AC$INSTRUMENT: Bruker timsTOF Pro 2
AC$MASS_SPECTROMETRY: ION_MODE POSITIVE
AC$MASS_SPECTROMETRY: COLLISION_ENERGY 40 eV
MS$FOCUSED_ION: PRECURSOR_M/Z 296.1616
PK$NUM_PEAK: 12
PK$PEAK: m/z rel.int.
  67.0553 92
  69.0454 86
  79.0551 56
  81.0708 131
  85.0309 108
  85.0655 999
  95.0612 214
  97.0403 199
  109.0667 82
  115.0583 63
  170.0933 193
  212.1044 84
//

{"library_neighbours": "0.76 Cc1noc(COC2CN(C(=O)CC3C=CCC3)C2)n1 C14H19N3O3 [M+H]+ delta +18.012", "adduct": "[M+H]+", "candidate_formulas": "C14H21N3O4 (+3.8 ppm), C12H23F2N3OS (+4.5 ppm), C8H22N7O3P (+7.3 ppm); 20 CHNOPSFCl formulas within 10 ppm", "formula": "C14H21N3O4", "fragments": "170.0933 C7H12N3O2+; 97.0403 C4H5N2O+; 95.0612 C5H7N2+; 85.0655 C5H9O+; 81.0708 C6H9+", "smiles": "Cc1noc(COC2CN(C(=O)CC3CCCCO3)C2)n1", "name": "1-{3-[(3-methyl-1,2,4-oxadiazol-5-yl)methoxy]azetidin-1-yl}-2-(oxan-2-yl)ethan-1-one"}
